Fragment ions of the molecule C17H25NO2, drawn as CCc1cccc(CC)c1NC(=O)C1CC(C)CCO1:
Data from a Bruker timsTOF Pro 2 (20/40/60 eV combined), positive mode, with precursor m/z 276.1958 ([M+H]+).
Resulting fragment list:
99.0812 (1000)
276.1971 (514)
150.1282 (221)
81.0712 (215)
79.0558 (74)
258.1859 (29)
158.0973 (27)
77.0401 (23)
143.0735 (22)
105.0709 (22)
120.0816 (21)
